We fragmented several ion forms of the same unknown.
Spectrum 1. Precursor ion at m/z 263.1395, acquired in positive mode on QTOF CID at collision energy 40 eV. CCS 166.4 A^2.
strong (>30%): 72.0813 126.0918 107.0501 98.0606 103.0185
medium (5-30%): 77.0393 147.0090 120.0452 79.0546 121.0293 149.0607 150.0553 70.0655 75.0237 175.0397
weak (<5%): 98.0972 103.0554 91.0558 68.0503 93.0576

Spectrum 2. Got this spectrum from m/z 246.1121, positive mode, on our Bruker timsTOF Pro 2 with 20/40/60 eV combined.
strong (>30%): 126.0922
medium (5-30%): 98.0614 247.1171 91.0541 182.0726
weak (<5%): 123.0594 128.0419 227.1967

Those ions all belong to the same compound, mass 262.1322 from 263.1395 as [M+H]+; 262.1314 from 246.1121 as [M+H-NH3]+.
FORMULA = C14H18N2O3
FRAGMENTS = from the [M+H-NH3]+ precursor, 126.0922 C7H12NO+, 98.0614 C5H8NO+, 91.0541 C7H7+
SMILES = CN(C(=O)CCOc1ccc(C(N)=O)cc1)C1CC1
